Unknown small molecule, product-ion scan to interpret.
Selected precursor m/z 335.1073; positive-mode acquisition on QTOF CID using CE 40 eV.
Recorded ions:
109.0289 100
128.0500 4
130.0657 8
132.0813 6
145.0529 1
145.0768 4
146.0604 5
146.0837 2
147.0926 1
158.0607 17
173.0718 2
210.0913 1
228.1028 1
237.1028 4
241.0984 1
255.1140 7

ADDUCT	[M+H]+
PRECURSOR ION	C16H19N2O4S+
FRAGMENTS	158.0607 C10H8NO+, 130.0657 C9H8N+, 109.0289 C6H5O2+
FORMULA	C16H18N2O4S
RDBE	9
SMILES	Cc1occc1C(=O)Nc1cccc2c1CCN(S(C)(=O)=O)C2
